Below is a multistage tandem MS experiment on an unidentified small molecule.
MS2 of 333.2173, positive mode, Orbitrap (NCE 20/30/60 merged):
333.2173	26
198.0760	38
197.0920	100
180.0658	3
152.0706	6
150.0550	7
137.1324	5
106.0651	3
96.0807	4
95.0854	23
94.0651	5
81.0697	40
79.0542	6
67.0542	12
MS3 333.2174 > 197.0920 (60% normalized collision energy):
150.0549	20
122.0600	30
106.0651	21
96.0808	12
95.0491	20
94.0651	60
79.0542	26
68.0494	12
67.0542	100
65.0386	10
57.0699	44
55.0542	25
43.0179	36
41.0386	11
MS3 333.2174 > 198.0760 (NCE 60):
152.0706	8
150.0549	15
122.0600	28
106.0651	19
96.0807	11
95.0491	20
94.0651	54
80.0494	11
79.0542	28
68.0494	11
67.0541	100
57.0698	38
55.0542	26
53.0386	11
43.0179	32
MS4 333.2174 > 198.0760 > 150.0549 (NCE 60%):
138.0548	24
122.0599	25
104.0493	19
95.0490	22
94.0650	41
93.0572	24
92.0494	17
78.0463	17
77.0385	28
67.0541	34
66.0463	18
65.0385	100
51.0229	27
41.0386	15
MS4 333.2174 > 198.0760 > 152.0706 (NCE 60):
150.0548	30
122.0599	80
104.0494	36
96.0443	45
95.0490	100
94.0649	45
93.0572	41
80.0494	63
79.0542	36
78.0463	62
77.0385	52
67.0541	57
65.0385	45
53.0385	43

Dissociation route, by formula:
C19H29N2O3+ -(C10H16)-> C9H13N2O3+
Question: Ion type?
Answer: [M+H]+
Question: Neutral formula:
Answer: C19H28N2O3
Question: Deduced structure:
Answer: O=C(NC1CCC2CCCCC2C1)c1coc(C2CCOCC2)n1
